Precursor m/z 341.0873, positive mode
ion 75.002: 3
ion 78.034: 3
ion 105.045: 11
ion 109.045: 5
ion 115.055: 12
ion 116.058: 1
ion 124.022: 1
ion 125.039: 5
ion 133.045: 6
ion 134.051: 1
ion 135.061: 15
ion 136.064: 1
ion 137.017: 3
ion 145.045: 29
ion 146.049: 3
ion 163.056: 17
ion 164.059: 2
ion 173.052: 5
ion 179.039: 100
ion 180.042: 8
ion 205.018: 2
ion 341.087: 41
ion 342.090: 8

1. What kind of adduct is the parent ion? [M+H]+
2. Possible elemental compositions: C11H13ClN8O3 (+0.3 ppm), C17H13FN4OS (+1.8 ppm), C16H18ClFN2OS (-3.6 ppm), C10H18FN4O4PS (+8.8 ppm); 100 CHNOPSFCl formulas within 10 ppm
3. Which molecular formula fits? C17H13FN4OS
4. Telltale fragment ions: 109.045 = fluorobenzyl
5. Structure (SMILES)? c1(F)ccc(C2CC2C(=O)Nc2nnc(-c3ccccn3)s2)cc1
6. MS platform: Bruker timsTOF Pro 2
7. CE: stepped 20/40/60 eV
8. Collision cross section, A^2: 184.5
